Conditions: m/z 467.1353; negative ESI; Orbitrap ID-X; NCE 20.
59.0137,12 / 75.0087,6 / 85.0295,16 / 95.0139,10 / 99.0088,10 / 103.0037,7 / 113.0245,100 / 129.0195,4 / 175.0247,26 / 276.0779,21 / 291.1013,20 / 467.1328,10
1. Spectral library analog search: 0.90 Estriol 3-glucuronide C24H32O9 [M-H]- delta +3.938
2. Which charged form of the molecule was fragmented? [M-H]-
3. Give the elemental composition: C25H24O9
4. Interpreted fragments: 175.0247 C6H7O6-; 113.0245 C5H5O3-; 103.0037 C3H3O4-; 99.0088 C4H3O3-; 95.0139 C5H3O2-; 85.0295 C4H5O2-; 75.0087 C2H3O3-; 59.0137 C2H3O2-
5. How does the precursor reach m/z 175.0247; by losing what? C19H16O3
6. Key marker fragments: 175.0247 = glucuronate minus water; 113.0245 = hexuronic-acid or hexose ring fragment; 59.0137 = acetate or sugar cross-ring ion
7. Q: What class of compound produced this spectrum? Benzene and substituted derivatives / Terphenyls
8. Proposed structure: COc1c(-c2ccccc2)cc(OC2OC(C(=O)O)C(O)C(O)C2O)c(-c2ccccc2)c1O
9. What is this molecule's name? Echoside B
10. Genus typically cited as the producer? Streptomyces
